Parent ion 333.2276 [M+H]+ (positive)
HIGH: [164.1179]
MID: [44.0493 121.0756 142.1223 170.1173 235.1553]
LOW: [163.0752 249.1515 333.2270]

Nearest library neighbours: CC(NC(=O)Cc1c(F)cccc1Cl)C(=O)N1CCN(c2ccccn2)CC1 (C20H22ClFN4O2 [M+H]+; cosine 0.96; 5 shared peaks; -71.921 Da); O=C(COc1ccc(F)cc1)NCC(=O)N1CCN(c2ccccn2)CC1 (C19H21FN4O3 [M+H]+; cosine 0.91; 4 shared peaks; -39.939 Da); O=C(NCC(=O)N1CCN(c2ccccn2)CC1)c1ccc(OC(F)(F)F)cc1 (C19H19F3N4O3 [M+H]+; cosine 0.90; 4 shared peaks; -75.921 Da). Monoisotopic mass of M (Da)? 332.2212. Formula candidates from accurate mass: C18H36OS2 (-1.3 ppm), C17H32O6 (+1.3 ppm), C11H25FN10O (+1.9 ppm), C18H28N4O2 (-2.7 ppm), C16H27F3N4 (+4.6 ppm); 8 CHNOPSFCl formulas within 5 ppm. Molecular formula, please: C18H28N4O2. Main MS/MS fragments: 164.1179 C9H14N3+; 121.0756 C7H9N2+; 44.0493 C2H6N+. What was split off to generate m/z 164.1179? C9H15NO2. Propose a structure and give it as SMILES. CC(NC(=O)CC(C)(C)C)C(=O)N1CCN(c2ccccn2)CC1. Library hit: 3,3-DIMETHYL-N-{1-OXO-1-[4-(PYRIDIN-2-YL)PIPERAZIN-1-YL]PROPAN-2-YL}BUTANAMIDE. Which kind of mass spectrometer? Orbitrap ID-X. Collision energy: 30% (normalized).
